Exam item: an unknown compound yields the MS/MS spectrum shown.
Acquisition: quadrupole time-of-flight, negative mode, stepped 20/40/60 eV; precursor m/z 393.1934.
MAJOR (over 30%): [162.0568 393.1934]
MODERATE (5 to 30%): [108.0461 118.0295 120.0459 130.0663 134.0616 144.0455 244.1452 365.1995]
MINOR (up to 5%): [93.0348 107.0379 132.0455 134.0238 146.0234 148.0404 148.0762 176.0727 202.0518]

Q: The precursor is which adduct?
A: [M-H]-
Q: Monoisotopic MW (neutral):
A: 394.2005
Q: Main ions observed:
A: 365.1995 C21H25N4O2-, 162.0568 C9H8NO2-, 144.0455 C9H6NO-, 134.0616 C8H8NO-, 130.0663 C9H8N-, 120.0459 C7H6NO-, 118.0295 C7H4NO-, 108.0461 C6H6NO-
Q: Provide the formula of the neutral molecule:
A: C22H26N4O3
Q: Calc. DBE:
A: 12
Q: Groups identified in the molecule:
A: amide; lactam; benzene ring; pyridine; piperidine
Q: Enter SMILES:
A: CC1Oc2ccccc2N(CC(=O)NCc2ccnc(N3CCCCC3)c2)C1=O
